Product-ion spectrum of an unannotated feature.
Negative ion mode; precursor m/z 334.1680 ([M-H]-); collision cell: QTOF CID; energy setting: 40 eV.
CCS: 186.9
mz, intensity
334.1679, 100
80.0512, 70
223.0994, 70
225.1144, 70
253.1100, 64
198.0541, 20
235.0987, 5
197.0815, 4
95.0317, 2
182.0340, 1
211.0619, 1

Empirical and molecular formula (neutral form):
C19H21N5O
Give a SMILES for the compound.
Cn1cccc1C(=O)Nc1cccc(-c2nnc3n2CCCCC3)c1
